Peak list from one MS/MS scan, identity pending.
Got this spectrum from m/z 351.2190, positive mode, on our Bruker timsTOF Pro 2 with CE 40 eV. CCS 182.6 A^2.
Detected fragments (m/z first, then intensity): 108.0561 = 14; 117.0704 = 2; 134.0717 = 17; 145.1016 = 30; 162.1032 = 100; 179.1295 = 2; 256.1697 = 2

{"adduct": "[M+H]+", "neutral_mass": "350.2107", "precursor_ion": "C21H27N4O+", "fragments": "162.1032 C9H12N3+, 145.1016 C11H13+, 134.0717 C7H8N3+", "formula": "C21H26N4O", "rdbe": "11", "groups": "amide, aniline nitrogen, benzene ring, piperidine, pyrimidine", "smiles": "O=C(Cc1ccc2c(c1)CCCC2)NC1CCCN(c2ncccn2)C1"}
